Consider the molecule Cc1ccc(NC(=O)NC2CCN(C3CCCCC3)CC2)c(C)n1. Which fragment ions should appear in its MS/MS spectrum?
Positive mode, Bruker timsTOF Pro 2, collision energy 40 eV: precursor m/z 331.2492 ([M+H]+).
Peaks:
BEGIN PEAKS
82.065	5
83.086	14
84.081	48
101.108	6
106.065	3
112.112	7
123.092	12
127.087	8
149.071	75
166.099	14
166.160	100
183.186	16
209.164	4
232.145	4
331.250	14
END PEAKS
